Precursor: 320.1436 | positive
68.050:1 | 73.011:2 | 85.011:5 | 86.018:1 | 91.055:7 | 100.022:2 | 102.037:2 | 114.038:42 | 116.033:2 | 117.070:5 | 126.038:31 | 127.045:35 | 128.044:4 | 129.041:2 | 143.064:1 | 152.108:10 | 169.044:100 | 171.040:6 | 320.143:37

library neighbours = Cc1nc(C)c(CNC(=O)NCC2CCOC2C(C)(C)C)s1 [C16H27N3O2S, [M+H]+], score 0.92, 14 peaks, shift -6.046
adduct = [M+H]+
formula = C16H21N3O2S
fragments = 169.044 C7H9N2OS+; 152.108 C9H14NO+; 127.045 C6H9NS+; 126.038 C6H8NS+; 114.038 C5H8NS+
smiles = c1(C)nc(C)c(CNC(=O)NC(CO)Cc2ccccc2)s1
name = 3-[(2,4-dimethyl-1,3-thiazol-5-yl)methyl]-1-[(2S)-1-hydroxy-3-phenylpropan-2-yl]urea
instrument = Bruker timsTOF Pro 2
collision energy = 20/40/60 eV combined
ccs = 175.2
